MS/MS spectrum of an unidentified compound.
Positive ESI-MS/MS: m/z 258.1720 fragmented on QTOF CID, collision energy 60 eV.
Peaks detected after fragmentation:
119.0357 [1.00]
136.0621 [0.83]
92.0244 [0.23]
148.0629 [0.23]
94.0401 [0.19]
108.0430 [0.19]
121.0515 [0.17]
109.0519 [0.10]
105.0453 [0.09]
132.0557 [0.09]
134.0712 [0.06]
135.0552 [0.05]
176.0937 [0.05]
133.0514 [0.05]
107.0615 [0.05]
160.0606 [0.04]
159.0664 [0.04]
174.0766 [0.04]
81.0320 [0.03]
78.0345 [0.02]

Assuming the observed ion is [M+H]+, M is 258.1720 - 1.0073 = 257.1647 Da.
Considering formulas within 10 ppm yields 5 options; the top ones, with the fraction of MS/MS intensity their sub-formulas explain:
C11H20FN5O -1.8 ppm, 23%
C14H19N5 +2.6 ppm, 100%
C13H24ClN3 -4.5 ppm, 13%
C13H23NO4 +7.8 ppm, 66%
Unlike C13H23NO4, C14H19N5 can explain m/z 148.0629, namely as C6H6N5+.
Fragments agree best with C14H19N5, which has 8 rings plus double bonds and a +2.6 ppm error.
Fragment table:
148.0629 C6H6N5+, loss of C8H14
136.0621 C5H6N5+, loss of C9H14; protonated adenine
135.0552 C5H5N5+, loss of C9H15
121.0515 C5H5N4+, loss of C9H15N
119.0357 C5H3N4+, loss of C9H17N
The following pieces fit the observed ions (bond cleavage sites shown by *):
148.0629 *CNc1ncnc2c1ncn2*
136.0621 *Nc1ncnc2c1ncn2*
135.0552 *Nc1ncnc2c1ncn2*
121.0515 *c1ncnc2c1ncn2*
Top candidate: 9-cyclopropyl-N-[(2,2-dimethylcyclopropyl)methyl]-9H-purin-6-amine, C14H19N5, SMILES c12ncnc(NCC3CC3(C)C)c1ncn2C1CC1
